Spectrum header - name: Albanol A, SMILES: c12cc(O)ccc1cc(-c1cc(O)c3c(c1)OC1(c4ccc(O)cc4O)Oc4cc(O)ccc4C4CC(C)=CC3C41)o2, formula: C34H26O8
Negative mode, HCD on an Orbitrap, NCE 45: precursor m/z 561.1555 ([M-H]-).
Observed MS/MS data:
s (30-100%): 109.0288 [C6H5O2-] 121.0287 [C7H5O2-] 241.0496 [C14H9O4-] 439.1182 [C27H19O6-] 451.1177 [C28H19O6-]. m (5-30%): 108.0210 [C6H4O2-] 199.0392 [C12H7O3-] 239.0704 [C15H11O3-] 251.0703 [C16H11O3-] 319.0973 [C20H15O4-] 395.1277 [C26H19O4-] 405.1096 433.1074 [C28H17O5-] 434.1149 [C28H18O5-] 436.0952 [C27H16O6-] 449.1017 [C28H17O6-].
